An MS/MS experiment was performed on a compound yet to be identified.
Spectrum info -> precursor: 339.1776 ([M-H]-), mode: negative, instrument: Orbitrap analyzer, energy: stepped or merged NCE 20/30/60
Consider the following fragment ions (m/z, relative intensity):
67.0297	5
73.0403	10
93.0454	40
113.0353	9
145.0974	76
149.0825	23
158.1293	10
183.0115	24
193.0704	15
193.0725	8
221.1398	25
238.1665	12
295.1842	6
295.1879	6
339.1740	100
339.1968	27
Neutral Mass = 340.1859
Precursor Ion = C14H23N6O4-
Formula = C14H24N6O4
Smiles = NCC(=O)NC(Cc1cnc[nH]1)C(=O)NC(CCCCN)C(=O)O
Name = Glycylhistidyllysine
